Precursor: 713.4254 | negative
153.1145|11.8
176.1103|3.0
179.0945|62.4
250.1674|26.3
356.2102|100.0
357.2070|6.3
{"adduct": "[2M-H]-", "formula": "C19H27N5O2", "rdbe": "9", "groups": "urea, benzene ring", "smiles": "CC1(C)CN(C(=O)NCc2n[nH]c(C(C)(C)C)n2)Cc2ccccc2O1", "instrument": "Bruker timsTOF Pro 2", "collision_energy": "40 eV", "ccs": "269.2"}
